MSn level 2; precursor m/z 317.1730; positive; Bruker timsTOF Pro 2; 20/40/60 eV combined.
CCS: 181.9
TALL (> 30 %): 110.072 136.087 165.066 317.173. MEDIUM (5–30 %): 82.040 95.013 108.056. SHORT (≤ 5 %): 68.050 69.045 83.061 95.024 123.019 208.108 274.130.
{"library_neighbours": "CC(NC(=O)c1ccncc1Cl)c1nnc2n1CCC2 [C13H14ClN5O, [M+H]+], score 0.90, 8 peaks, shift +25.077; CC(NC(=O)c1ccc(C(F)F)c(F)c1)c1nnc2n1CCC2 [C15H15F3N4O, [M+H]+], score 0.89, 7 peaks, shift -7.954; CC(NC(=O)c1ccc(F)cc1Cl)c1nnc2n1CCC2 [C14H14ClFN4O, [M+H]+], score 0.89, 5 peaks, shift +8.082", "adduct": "[M+H]+", "neutral_mass": "316.1648", "formula": "C15H20N6O2", "fragments": "274.130 C13H16N5O2+; 165.066 C8H9N2O2+; 136.087 C7H10N3+; 110.072 C5H8N3+; 108.056 C5H6N3+; 82.040 C3H4N3+", "groups": "amide", "smiles": "c1cc(=O)n(CCC)nc1C(=O)NC(C)c1nnc2n1CCC2"}
